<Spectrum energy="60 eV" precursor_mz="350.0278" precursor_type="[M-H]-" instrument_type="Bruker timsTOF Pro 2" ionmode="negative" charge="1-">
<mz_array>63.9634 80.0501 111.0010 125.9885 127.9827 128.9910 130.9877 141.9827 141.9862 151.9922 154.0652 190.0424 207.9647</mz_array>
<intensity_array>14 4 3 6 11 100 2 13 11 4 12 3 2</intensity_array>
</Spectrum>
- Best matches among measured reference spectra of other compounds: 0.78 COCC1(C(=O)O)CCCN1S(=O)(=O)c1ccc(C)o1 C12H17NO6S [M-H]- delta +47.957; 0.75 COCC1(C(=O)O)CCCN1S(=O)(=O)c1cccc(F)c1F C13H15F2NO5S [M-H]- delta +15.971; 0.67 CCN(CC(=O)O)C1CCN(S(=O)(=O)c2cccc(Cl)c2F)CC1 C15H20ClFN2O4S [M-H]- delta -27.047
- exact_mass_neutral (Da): 351.0343
- Which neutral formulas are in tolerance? C13H15ClFNO5S (+2.1 ppm), C16H12Cl2FN3O (+2.7 ppm), C8H15F2N3O6S2 (-5.6 ppm), C13H16F2NO2PS2 (+6.4 ppm), C10H9N9O2S2 (+8.6 ppm); 116 CHNOPSFCl formulas within 10 ppm
- Empirical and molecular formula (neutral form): C13H15ClFNO5S
- Ion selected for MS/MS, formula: C13H14ClFNO5S-
- Give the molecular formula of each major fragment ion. 128.9910 C6H3ClF-; 80.0501 C5H6N-; 63.9634 O2S-
- What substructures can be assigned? carboxylic acid, methoxy, sulfonamide, benzene ring, pyrrolidine, aryl fluoride, aryl chloride
- Proposed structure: c1(F)c(Cl)cccc1S(=O)(=O)N1CCCC1(COC)C(=O)O
